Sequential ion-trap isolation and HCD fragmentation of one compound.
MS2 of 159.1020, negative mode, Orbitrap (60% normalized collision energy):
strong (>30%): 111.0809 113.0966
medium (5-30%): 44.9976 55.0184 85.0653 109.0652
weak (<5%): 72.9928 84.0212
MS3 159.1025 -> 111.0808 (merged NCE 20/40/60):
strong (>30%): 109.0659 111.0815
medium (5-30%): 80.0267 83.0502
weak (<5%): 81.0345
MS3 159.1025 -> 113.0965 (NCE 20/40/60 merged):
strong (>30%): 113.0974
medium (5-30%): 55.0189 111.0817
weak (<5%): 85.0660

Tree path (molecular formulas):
C8H15O3- -(CH4O2)-> C7H11O-
C8H15O3- -(CH2O2)-> C7H13O-
ADDUCT	[M-H]-
FORMULA	C8H16O3
SMILES	CCCCCCC(O)C(=O)O
NAME	2-HYDROXYOCTANOIC ACID
